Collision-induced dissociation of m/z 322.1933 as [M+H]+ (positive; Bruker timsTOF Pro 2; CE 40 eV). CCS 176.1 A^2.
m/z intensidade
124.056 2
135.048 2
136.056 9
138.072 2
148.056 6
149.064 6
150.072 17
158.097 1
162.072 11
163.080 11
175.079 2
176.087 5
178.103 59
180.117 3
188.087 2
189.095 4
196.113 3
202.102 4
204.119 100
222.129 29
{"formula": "C17H24FN3O2", "groups": "alcohol; aniline nitrogen; urea; benzene ring; piperidine; aryl fluoride", "smiles": "C=CCNC(=O)NC(C)c1cc(F)ccc1N1CCC(O)CC1"}
